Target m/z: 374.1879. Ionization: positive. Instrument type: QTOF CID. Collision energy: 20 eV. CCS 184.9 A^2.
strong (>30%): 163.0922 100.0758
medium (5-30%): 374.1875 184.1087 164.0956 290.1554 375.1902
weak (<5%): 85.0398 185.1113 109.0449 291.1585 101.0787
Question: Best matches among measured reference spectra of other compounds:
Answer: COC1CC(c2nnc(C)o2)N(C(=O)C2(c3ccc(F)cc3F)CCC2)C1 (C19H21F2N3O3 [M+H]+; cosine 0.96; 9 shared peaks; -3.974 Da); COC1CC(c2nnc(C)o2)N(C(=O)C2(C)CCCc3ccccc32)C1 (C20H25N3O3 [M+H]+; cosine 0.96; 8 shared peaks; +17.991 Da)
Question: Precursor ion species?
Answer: [M+H]+
Question: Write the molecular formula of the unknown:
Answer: C20H24FN3O3
Question: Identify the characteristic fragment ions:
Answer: 109.0449 = fluorobenzyl
Question: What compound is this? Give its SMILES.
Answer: COC1CC(c2nnc(C)o2)N(C(=O)C2(c3cccc(F)c3)CCCC2)C1
